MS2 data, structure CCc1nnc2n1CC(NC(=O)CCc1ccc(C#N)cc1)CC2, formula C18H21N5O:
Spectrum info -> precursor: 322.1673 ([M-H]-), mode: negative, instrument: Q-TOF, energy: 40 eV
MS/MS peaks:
S (30-100%): 102.0356 [C7H4N-] 128.0511 [C9H6N-] 165.1150 [C8H13N4-]
M (5-30%): 109.0637 [C7H9O-] 110.0727 [C5H8N3-] 124.0870 [C6H10N3-] 130.0656 [C9H8N-] 148.0879 [C8H10N3-] 156.0461 [C10H6NO-] 163.0981 [C8H11N4-] 173.0724 [C10H9N2O-]
W (0-5%): 95.0498 [C6H7O-] 107.0487 [C7H7O-] 170.0943 322.1657 [C18H20N5O-]
